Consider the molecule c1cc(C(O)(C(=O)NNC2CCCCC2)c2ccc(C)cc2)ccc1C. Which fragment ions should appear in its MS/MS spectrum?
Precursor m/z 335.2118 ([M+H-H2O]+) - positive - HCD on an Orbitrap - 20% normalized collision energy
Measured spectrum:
<peaks>
- m_z 96.0807 | intensity 364
- m_z 98.0963 | intensity 38
- m_z 113.1072 | intensity 102
- m_z 120.0807 | intensity 57
- m_z 146.0600 | intensity 171
- m_z 148.0756 | intensity 227
- m_z 195.1170 | intensity 137
- m_z 210.1279 | intensity 20
- m_z 215.1546 | intensity 87
- m_z 236.1073 | intensity 188
- m_z 238.1228 | intensity 21
- m_z 240.1386 | intensity 79
- m_z 243.1494 | intensity 166
- m_z 253.1338 | intensity 55
- m_z 335.2121 | intensity 1000
</peaks>
